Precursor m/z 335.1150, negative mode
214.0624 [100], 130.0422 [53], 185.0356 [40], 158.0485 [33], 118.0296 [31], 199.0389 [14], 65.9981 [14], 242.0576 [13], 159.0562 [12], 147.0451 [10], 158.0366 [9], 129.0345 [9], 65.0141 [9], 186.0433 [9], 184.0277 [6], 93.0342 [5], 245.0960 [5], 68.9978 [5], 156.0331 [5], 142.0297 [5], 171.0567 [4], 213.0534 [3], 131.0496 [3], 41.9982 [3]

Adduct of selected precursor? [M-H]-
What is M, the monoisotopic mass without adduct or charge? 336.1222
Formula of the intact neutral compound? C18H16N4O3
Formula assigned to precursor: C18H15N4O3-
Determine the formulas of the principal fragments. 242.0576 C12H8N3O3-, 214.0624 C11H8N3O2-, 185.0356 C10H5N2O2-, 158.0485 C9H6N2O-, 118.0296 C7H4NO-
Which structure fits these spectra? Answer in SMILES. CN(Cc1ccncc1)C(=O)c1cn[nH]c1-c1ccc2c(c1)OCO2
Instrument: Orbitrap ID-X
CE: NCE 60
